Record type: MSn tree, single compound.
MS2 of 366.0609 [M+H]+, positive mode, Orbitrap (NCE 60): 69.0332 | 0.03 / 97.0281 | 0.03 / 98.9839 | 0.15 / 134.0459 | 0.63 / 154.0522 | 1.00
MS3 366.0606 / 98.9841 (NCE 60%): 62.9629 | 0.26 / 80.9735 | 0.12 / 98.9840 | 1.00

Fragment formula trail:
C10H14FN5O7P+, minus C10H10FN5O3 gives H4O4P+
Which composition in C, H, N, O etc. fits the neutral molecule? C10H13FN5O7P
Elucidated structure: Nc1nc(F)nc2c1ncn2C1OC(COP(=O)(O)O)C(O)C1O
What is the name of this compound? fludarabine phosphate
